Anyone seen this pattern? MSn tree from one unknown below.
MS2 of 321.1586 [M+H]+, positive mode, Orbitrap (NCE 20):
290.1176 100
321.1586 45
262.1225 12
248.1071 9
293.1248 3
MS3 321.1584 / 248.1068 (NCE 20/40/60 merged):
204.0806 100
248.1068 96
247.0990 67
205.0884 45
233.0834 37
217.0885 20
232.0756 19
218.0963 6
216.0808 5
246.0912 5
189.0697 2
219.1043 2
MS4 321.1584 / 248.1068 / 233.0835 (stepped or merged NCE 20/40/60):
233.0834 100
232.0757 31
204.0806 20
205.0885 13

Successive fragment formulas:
C20H21N2O2+, minus C3H7NO gives C17H14NO+, minus CH3 gives C16H11NO+
formula: C20H20N2O2
smiles: COc1cccc(-c2[nH]c3ccccc3c2C2CCC(=O)N2C)c1
